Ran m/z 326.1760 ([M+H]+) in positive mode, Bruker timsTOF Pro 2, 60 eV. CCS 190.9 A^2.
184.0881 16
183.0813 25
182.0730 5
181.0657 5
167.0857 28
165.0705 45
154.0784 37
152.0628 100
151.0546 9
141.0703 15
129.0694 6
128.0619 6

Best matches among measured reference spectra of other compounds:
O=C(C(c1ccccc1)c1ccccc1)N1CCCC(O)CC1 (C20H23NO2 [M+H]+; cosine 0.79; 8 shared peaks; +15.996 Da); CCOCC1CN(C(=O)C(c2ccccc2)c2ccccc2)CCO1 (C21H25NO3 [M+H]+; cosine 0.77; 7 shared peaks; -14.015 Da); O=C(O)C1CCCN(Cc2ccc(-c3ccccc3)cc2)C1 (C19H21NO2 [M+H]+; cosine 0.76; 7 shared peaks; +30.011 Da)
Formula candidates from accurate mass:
C20H23NO3 (+2.9 ppm), C18H25F2NS (+3.5 ppm), C10H21F6N5 (-4.3 ppm); 28 CHNOPSFCl formulas within 10 ppm
What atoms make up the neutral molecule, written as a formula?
C20H23NO3
Determine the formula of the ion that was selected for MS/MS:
C20H24NO3+
Fragment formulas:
184.0881 C13H12O+, 183.0813 C13H11O+, 167.0857 C13H11+, 165.0705 C13H9+, 154.0784 C12H10+, 152.0628 C12H8+, 151.0546 C12H7+, 141.0703 C11H9+
Annotation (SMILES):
Cc1ccc(-c2ccc(OCC(=O)NCC3CCCO3)cc2)cc1
